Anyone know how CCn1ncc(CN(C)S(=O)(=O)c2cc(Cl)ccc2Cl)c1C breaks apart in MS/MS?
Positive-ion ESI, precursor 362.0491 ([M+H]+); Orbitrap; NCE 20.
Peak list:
strong (>30%): 362.048 [C14H18Cl2N3O2S+] 251.964 [C8H8Cl2NO2S+]
medium (5-30%): 123.091 [C7H11N2+]
weak (<5%): 208.923 [C6H3Cl2O2S+] 124.099 [C7H12N2+]
